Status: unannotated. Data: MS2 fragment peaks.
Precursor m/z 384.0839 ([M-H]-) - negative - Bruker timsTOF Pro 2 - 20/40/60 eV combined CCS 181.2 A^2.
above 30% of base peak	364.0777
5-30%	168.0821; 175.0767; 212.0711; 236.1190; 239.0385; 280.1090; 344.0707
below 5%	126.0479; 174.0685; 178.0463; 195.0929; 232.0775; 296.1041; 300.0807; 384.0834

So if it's [M-H]-, the molecule itself is 384.0839 + 1.0073 = 385.0912 Da.
Filtering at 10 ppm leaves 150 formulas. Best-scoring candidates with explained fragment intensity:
C16H23ClF3NS2 -0.2 ppm, 96%
C8H19ClF3N7O3S +0.3 ppm, 100%
C15H15F3N5O2P -1.0 ppm, 100%
C16H17F2N3O4S +1.0 ppm, 100%
C14H19F4N3OS2 +1.6 ppm, 95%
Fragment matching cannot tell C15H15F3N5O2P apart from C16H17F2N3O4S; the correct formula is C16H17F2N3O4S (+1.0 ppm, RDBE 9).
Identify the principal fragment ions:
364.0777 C16H15FN3O4S-, loss of hydrogen fluoride (FH)
344.0707 C16H14N3O4S-, loss of F2H2
239.0385 C11H11O4S-, loss of C5H5F2N3
175.0767 C11H11O2-, loss of C5H5F2N3O2S
With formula C16H17F2N3O4S, the structure that explains the spectrum is Cc1[nH]nc(C(F)F)c1NS(=O)(=O)c1cc(C(=O)O)cc2c1CCCC2.
